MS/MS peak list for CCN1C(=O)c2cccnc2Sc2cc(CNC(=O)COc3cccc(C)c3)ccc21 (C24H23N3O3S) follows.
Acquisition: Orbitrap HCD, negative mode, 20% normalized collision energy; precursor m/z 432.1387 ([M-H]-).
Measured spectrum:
**ABUNDANT (30-100%)** 107.0496 [C7H7O-], 374.1320 [C22H20N3OS-], 432.1375 [C24H22N3O3S-]
**LESS ABUNDANT (5-30%)** 59.0133 [C2H3O2-]
